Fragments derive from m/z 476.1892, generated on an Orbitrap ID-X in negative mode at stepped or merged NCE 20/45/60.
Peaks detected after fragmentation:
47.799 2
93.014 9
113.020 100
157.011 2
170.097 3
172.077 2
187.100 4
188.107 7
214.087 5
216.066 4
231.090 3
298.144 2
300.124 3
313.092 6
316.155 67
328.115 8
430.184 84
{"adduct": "[M+HCOO]-", "neutral_mass": "431.1908", "fragments": "430.184 C24H26F2NO4-; 328.115 C19H16F2NO2-; 316.155 C18H22NO4-; 113.020 C6H3F2-; 93.014 C6H2F-", "formula": "C24H27F2NO4", "groups": "ester, ketone, benzene ring, aryl fluoride", "smiles": "CC1=C(C(=O)OCC2CCCO2)C(c2ccc(F)c(F)c2)C2=C(CC(C)(C)CC2=O)N1"}
